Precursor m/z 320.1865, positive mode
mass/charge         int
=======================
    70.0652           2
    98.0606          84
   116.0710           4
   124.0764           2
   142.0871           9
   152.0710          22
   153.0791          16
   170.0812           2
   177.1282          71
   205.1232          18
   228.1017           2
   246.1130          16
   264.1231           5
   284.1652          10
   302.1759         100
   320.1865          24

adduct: [M+H]+
candidate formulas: C11H22F5N5 (-1.0 ppm), C18H25NO4 (+2.7 ppm), C12H26N5O3P (+5.9 ppm); 19 CHNOPSFCl formulas within 10 ppm
formula: C18H25NO4
fragments: 302.1759 C18H24NO3+, 284.1652 C18H22NO2+, 246.1130 C14H16NO3+, 205.1232 C13H17O2+, 177.1282 C12H17O+, 153.0791 C8H11NO2+, 152.0710 C8H10NO2+, 98.0606 C5H8NO+
neutral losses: H2O (water) to 302.1759; H4O2 (two waters) to 284.1652
groups: carboxylic acid; amide; benzene ring
smiles: CC(C)(C)c1ccc(OC(C)C(=O)NC2CC(C(=O)O)C2)cc1
instrument: Bruker timsTOF Pro 2
collision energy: 20 eV
ccs: 187.8
